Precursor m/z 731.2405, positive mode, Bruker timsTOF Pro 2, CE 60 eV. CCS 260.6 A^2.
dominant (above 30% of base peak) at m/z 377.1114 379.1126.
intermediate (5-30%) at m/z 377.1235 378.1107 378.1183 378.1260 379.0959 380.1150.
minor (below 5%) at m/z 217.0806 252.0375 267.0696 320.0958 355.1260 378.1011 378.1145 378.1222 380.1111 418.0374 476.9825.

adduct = [2M+Na]+
formula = C19H19ClN4O
